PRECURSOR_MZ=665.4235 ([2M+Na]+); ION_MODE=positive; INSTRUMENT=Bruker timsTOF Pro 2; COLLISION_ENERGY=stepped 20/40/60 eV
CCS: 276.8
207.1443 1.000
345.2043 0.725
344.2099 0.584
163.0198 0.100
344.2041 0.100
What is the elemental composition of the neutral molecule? C16H27N5O2
